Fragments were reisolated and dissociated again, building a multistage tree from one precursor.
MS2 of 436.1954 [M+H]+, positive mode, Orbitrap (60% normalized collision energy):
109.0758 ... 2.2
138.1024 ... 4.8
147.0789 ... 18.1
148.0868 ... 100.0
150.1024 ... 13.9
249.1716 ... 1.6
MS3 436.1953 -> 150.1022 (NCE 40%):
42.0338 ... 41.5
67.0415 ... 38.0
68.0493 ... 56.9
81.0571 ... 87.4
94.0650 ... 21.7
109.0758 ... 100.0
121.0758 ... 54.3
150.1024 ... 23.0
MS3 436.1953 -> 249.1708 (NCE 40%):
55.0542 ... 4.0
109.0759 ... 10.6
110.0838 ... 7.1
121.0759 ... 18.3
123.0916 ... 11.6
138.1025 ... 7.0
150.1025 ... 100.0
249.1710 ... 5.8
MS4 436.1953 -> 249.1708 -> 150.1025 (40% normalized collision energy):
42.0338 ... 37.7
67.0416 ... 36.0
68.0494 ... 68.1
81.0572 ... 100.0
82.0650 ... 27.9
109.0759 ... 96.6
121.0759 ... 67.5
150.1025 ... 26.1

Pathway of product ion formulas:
C21H25F3N5O2+ -(C13H13F3N2O2)-> C8H12N3+
C21H25F3N5O2+ -(C8H4F3NO)-> C13H21N4O+ -(C5H9NO)-> C8H12N3+
{"formula": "C21H24F3N5O2", "smiles": "Cn1c(CNC(=O)C2CCC2)nc2c1CN(C(=O)Nc1ccc(C(F)(F)F)cc1)CC2"}
